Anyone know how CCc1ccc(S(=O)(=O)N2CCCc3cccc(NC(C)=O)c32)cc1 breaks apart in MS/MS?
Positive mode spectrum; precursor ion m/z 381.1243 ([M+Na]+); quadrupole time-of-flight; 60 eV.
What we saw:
mass_to_charge: [79.021, 103.054, 130.065, 132.070, 147.091, 161.069, 161.073, 196.058]
relInt: [37, 131, 999, 164, 504, 38, 33, 35]
Ion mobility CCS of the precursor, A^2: 187.1
